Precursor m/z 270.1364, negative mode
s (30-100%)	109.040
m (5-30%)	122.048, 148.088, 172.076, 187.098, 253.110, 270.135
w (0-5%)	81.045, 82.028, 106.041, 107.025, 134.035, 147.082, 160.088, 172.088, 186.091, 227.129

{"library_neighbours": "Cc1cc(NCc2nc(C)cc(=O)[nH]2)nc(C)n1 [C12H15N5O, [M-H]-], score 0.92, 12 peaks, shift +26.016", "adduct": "[M-H]-", "neutral_mass": "271.1433", "formula": "C14H17N5O", "smiles": "Cc1cc(NCc2nc(C)cc(=O)[nH]2)nc(C2CC2)n1", "name": "2-{[(2-cyclopropyl-6-methylpyrimidin-4-yl)amino]methyl}-6-methyl-3,4-dihydropyrimidin-4-one", "instrument": "Bruker timsTOF Pro 2", "collision_energy": "40 eV", "ccs": "176.3"}
